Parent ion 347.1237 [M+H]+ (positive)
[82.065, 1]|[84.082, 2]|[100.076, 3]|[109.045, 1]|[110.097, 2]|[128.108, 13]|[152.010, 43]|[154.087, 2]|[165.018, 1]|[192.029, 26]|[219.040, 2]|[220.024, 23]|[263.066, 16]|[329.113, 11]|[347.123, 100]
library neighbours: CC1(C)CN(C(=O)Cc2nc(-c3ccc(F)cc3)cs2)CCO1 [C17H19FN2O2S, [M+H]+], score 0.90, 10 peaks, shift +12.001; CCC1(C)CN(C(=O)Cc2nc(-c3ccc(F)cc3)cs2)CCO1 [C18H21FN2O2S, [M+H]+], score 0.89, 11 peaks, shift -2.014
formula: C18H19FN2O2S
diagnostic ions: 100.076 = methylene-morpholinium
smiles: C(C(=O)N1CCOC2(CCC2)C1)c1nc(-c2ccc(F)cc2)cs1
instrument: Bruker timsTOF Pro 2
collision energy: stepped 20/40/60 eV
